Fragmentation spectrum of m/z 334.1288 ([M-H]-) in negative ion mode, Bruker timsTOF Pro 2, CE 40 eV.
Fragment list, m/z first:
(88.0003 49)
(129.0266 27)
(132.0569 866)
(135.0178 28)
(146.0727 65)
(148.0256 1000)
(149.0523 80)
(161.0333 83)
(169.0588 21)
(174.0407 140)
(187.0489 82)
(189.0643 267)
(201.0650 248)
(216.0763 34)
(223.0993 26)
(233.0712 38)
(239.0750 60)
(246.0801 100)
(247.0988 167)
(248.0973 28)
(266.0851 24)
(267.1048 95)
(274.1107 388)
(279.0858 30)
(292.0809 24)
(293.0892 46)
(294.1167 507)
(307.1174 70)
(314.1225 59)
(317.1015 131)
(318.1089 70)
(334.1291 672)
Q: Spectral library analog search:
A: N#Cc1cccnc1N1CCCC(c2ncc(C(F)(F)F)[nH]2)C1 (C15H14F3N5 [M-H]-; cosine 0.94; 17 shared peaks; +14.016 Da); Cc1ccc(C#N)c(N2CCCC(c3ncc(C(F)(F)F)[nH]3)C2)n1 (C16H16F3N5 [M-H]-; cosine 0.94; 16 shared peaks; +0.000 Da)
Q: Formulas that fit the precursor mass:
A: C12H22ClN5O4 (+0.1 ppm), C16H16F3N5 (+0.9 ppm), C21H21NOS (+5.0 ppm), C11H22F4N3O2P (-7.5 ppm), C15H18FN5O3 (-9.8 ppm); 51 CHNOPSFCl formulas within 10 ppm
Q: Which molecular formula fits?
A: C16H16F3N5
Q: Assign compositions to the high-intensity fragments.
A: 294.1167 C16H13FN5-, 274.1107 C16H12N5-, 247.0988 C15H11N4-, 201.0650 C9H8F3N2-, 189.0643 C8H8F3N2-, 174.0407 C7H5F3N2-, 148.0256 C5H3F3N2-, 132.0569 C7H6N3-
Q: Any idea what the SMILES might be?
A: C1(c2ncc(C(F)(F)F)[nH]2)CCCN(c2nccc(C)c2C#N)C1
